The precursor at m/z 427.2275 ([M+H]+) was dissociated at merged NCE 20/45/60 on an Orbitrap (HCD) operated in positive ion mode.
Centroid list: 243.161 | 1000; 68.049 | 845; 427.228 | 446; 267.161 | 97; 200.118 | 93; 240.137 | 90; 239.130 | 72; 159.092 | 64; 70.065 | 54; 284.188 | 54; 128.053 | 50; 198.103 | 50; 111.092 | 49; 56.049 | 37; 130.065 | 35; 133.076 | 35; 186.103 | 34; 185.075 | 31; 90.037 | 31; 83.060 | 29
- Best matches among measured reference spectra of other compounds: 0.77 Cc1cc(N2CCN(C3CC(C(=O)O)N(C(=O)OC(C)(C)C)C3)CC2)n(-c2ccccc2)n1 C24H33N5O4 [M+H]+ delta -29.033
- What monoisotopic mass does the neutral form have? 426.2202
- Which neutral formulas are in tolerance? C22H30N6OS (+0.1 ppm), C19H39O6PS (-0.6 ppm), C21H31F5O3 (+2.1 ppm), C23H32F2O5 (-3.7 ppm); 55 CHNOPSFCl formulas within 5 ppm
- Formula: C22H30N6OS
- Note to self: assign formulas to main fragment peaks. 267.161 C16H19N4+; 243.161 C14H19N4+; 68.049 C4H6N+
- Signature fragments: 70.065 = pyrrolinium (proline/pyrrolidine immonium)
- Sum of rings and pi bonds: 11
- What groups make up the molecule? amide; secondary amine; tertiary amine; thioether; benzene ring; piperazine; pyrrolidine
- Resolved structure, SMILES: Cc1cc(N2CCN(C3CNC(C(=O)N4CCSC4)C3)CC2)n(-c2ccccc2)n1
- Identify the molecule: Teneligliptin
